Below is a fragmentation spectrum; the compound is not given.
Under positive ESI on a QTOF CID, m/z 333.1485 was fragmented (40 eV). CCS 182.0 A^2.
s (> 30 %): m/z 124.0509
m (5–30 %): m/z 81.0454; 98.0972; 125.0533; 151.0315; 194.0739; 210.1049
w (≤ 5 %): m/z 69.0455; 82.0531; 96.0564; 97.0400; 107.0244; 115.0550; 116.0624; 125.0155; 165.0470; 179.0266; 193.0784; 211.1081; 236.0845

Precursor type [M+H]+; M(neutral) = 333.1485 - 1.0073 = 332.1412 Da.
Formula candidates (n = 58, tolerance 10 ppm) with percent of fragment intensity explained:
C13H22FN4O3P -0.4 ppm, 100%
C12H18F2N6O3 +1.1 ppm, 100%
C17H21ClN4O +2.5 ppm, 97%
C16H21N4O2P +3.0 ppm, 100%
Equally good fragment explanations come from C17H21ClN4O and C12H18F2N6O3. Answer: C17H21ClN4O, with +2.5 ppm error and RDBE 9.
Peak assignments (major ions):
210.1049 C12H17ClN+, loss of C5H5N3O
194.0739 C11H13ClN+, loss of C6H9N3O
165.0470 C10H10Cl+, loss of C7H12N4O
151.0315 C9H8Cl+, loss of C8H14N4O
125.0155 C7H6Cl+, loss of C10H16N4O; chlorobenzyl
124.0509 C5H6N3O+, loss of C12H16ClN
98.0972 C6H12N+, loss of C11H10ClN3O
96.0564 C4H6N3+, loss of C13H16ClNO
81.0454 C4H5N2+, loss of C13H17ClN2O
Interpreted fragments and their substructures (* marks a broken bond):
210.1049 *N1CCC(C)(c2ccc(Cl)cc2)CC1
194.0739 *N1CCC(*)(c2ccc(Cl)cc2)CC1
124.0509 *C(=O)Nc1cnn(C)c1
98.0972 *N1CCC(*)(C)CC1
Answer: C17H21ClN4O, Cn1cc(NC(=O)N2CCC(C)(c3ccc(Cl)cc3)CC2)cn1
